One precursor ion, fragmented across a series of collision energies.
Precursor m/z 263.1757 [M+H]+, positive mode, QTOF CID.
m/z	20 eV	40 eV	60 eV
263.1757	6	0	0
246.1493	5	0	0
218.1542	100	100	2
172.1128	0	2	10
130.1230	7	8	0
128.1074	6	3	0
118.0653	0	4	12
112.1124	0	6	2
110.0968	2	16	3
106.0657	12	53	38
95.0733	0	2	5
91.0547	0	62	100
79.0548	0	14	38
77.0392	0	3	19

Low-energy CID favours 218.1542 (C14H20NO+), whereas high-energy CID favours 91.0547 (C7H7+).
Fragments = 218.1542 C14H20NO+; 172.1128 C12H14N+; 118.0653 C8H8N+; 110.0968 C7H12N+; 106.0657 C7H8N+; 91.0547 C7H7+; 79.0548 C6H7+; 77.0392 C6H5+
Formula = C15H22N2O2
Smiles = CC(O)C1CCN(C(=O)C(N)c2ccccc2)CC1
Name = 2-amino-1-[4-(1-hydroxyethyl)piperidin-1-yl]-2-phenylethan-1-one
